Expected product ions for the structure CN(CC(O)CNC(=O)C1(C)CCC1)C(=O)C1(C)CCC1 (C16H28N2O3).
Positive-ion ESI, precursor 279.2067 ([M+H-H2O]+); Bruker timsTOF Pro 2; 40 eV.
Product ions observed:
Product m/z, relative abundance [%], annotation
184.1338, 7, C10H18NO2+
156.1026, 6, C8H14NO2+
128.1075, 23, C7H14NO+
110.0969, 16, C7H12N+
100.0759, 9, C5H10NO+
97.0650, 10, C6H9O+
70.0650, 4, C4H8N+
69.0700, 100, C5H9+
